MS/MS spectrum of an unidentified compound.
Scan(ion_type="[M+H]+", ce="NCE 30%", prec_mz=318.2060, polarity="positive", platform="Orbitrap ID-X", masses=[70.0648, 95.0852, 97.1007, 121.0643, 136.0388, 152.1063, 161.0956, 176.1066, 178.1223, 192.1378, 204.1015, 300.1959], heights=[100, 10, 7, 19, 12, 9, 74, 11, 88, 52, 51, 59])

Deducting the [M+H]+ adduct from the precursor gives 318.2060 - 1.0073 = 317.1987 Da.
Even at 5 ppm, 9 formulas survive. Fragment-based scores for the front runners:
C9H25F2N7O3 +0.1 ppm, 39%
C19H27NO3 -1.2 ppm, 100%
C13H28N5O2P +2.1 ppm, 58%
C12H27N7OS -3.3 ppm, 70%
C12H24FN7O2 +3.7 ppm, 58%
C19H27NO3 is favoured by the fragmentation data (-1.2 ppm; RDBE 7).
With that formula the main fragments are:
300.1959 C19H26NO2+, loss of water (H2O)
204.1015 C12H14NO2+, loss of C7H14O
192.1378 C12H18NO+, loss of C7H10O2
178.1223 C11H16NO+, loss of C8H12O2
161.0956 C11H13O+, loss of C8H15NO2
121.0643 C8H9O+, loss of C11H19NO2
70.0648 C4H8N+, loss of C15H20O3; pyrrolinium (proline/pyrrolidine immonium)
For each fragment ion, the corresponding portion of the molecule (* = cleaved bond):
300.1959 *C1(CC(=O)N2CCCC2c2ccccc2OC)CCCCC1
204.1015 *C(=O)N1CCCC1c1ccccc1OC
192.1378 *C1CCCN1C(=O)CC1(*)CCCCC1
178.1223 *N1CCCC1c1ccccc1OC
Annotated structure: 2-(1-hydroxycyclohexyl)-1-[2-(2-methoxyphenyl)pyrrolidin-1-yl]ethan-1-one (C19H27NO3), c1ccc(OC)c(C2CCCN2C(=O)CC2(O)CCCCC2)c1
